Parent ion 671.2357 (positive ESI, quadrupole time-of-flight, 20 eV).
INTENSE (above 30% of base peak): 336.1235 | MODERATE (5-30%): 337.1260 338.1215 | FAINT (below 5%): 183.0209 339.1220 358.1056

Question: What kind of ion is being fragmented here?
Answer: [2M+H]+
Question: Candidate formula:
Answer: C15H18ClN5O2
Question: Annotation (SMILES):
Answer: CCOc1cc(Cl)ccc1C(=O)N1CCCC(c2nn[nH]n2)C1
Question: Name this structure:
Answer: 1-(4-chloro-2-ethoxybenzoyl)-3-(2H-1,2,3,4-tetrazol-5-yl)piperidine
